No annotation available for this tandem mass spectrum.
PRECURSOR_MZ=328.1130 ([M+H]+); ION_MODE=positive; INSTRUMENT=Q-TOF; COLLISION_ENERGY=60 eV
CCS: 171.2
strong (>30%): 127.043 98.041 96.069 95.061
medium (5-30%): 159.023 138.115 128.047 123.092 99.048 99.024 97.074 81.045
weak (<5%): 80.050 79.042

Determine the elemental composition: C14H18FN3O3S
Structure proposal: Cc1nn(C(C)C)c(C)c1S(=O)(=O)Nc1cc(O)ccc1F
